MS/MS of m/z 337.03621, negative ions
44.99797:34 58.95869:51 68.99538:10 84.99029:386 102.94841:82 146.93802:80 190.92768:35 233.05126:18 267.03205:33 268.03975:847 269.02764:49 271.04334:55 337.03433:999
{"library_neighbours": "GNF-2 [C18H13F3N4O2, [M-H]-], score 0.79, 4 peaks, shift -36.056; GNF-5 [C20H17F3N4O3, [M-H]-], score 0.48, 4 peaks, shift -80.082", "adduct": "[M-H]-", "formula": "C16H10ClF3N2O", "class": "Aminoquinolines and derivatives", "groups": "aniline nitrogen, benzene ring, pyridine, trifluoromethyl, aryl chloride", "smiles": "FC(F)(F)Oc1ccc(Nc2ccc3cccc(Cl)c3n2)cc1", "instrument": "Orbitrap ID-X, MSn scans merged into one pseudo-MS2", "collision_energy": "NCE 20/40/45/60 merged"}
